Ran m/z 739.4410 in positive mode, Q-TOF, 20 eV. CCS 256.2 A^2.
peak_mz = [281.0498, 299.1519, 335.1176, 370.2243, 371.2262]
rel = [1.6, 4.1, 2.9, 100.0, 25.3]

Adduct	[2M+H]+
Neutral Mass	369.2165
Formula	C20H27N5O2
Smiles	CC(C)(C)n1cc(C(=O)NC(Cc2ccccc2)C(=O)N2CCCC2)nn1
